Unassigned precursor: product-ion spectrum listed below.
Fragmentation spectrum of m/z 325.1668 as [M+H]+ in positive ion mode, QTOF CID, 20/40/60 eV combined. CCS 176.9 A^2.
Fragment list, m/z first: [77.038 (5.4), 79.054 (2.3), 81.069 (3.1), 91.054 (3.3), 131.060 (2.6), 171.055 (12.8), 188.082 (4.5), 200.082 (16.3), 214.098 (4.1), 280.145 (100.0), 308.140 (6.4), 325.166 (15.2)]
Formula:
C18H20N4O2
Assigned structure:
NC(=O)C1C2CCCC2CN1c1nccc(Oc2ccccc2)n1
